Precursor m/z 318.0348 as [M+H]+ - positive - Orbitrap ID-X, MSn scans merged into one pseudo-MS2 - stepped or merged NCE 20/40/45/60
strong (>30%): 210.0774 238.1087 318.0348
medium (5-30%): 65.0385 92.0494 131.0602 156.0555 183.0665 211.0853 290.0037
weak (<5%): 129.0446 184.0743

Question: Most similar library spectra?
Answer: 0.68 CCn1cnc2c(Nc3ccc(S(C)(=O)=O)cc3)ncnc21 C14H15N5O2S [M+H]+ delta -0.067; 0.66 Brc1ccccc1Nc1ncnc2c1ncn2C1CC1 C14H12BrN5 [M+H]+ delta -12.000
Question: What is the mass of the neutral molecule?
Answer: 317.0276
Question: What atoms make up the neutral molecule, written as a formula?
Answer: C13H12BrN5
Question: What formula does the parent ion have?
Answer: C13H13BrN5+
Question: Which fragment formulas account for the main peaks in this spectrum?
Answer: 290.0037 C11H9BrN5+, 238.1087 C13H12N5+, 211.0853 C11H9N5+, 210.0774 C11H8N5+, 92.0494 C6H6N+
Question: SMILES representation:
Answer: c12ncn(CC)c1ncnc2Nc1cccc(Br)c1
